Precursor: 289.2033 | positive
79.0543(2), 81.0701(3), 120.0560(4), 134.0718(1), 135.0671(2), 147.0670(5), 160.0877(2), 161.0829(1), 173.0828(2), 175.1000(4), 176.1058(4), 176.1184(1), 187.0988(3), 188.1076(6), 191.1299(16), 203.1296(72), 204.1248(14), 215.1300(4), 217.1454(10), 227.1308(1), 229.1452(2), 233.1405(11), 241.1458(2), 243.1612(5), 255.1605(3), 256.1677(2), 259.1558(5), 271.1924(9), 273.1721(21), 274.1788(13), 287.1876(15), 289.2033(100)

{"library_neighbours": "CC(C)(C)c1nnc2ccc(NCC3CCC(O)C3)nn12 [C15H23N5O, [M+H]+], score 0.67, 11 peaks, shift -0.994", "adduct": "[M+H]+", "formula": "C16H24N4O", "neutral_losses": "CH3 (a methyl radical) to 274.1788, C4H8 (butene) to 233.1405", "rdbe": "7", "smiles": "CC(C)(C)c1cc2c(N3CCC(CO)CC3)nccn2n1", "name": "(1-{2-tert-butylpyrazolo[1,5-a]pyrazin-4-yl}piperidin-4-yl)methanol", "instrument": "Bruker timsTOF Pro 2", "collision_energy": "40 eV", "ccs": "176.9"}
